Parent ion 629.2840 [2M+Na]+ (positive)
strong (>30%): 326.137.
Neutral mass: 303.1471. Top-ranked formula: C17H21NO4. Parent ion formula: C34H42N2NaO8+. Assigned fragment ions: 326.137 C17H21NNaO4+. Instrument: Bruker timsTOF Pro 2. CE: 20 eV. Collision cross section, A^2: 245.0.
